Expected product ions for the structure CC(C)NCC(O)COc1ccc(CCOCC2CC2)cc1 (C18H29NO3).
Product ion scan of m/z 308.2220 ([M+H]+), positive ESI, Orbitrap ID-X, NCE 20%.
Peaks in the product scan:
72.080 5
74.060 3
98.096 4
116.106 13
161.096 2
177.091 2
308.222 100
